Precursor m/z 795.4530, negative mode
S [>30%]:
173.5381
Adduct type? [M+HCOO]-
State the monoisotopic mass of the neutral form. 750.4554
Formula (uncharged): C41H66O12
Which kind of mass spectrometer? Orbitrap ID-X
Collision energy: NCE 20
